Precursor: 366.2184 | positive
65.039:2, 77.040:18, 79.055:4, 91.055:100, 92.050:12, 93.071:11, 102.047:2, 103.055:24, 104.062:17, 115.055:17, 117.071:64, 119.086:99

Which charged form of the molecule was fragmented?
[M+H]+
Neutral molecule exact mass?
365.2103
Formula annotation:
C22H27N3O2
Telltale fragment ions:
91.055 = benzyl/tropylium; 77.040 = phenyl
Rings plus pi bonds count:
11
List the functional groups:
amide; tertiary amine; benzene ring; pyridine; morpholine; pyrrolidine
Molecular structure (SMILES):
CCc1ccccc1CN1CC2OCCN(C(=O)c3ncccc3C)C2C1
Q: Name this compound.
rac-2-[(4aR,7aS)-6-[(2-ethylphenyl)methyl]-octahydropyrrolo[3,4-b][1,4]oxazine-4-carbonyl]-3-methylpyridine
Which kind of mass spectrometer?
Bruker timsTOF Pro 2
Energy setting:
60 eV
Collision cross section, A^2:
191.5
